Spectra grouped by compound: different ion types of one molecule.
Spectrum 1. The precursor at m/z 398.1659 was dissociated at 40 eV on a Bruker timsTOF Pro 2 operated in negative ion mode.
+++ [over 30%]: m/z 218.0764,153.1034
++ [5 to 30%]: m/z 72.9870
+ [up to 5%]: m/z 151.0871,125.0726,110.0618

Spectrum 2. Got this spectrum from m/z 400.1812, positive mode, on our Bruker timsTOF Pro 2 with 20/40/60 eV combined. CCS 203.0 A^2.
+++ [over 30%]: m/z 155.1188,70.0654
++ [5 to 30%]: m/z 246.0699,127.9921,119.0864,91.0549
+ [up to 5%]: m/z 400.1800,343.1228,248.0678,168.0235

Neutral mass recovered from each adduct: 399.1732 from 398.1659 as [M-H]-, 399.1739 from 400.1812 as [M+H]+.
1. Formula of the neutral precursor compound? C20H25N5O2S
2. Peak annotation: from the [M-H]- precursor, 218.0764 C11H12N3S-; 153.1034 C8H13N2O-; 151.0871 C8H11N2O-; 125.0726 C6H9N2O-
3. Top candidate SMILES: CC(C)(c1ccccc1)c1nnc(NC(=O)N2CCCC2C(=O)NC2CC2)s1
4. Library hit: N2-cyclopropyl-N1-[5-(2-phenylpropan-2-yl)-1,3,4-thiadiazol-2-yl]pyrrolidine-1,2-dicarboxamide
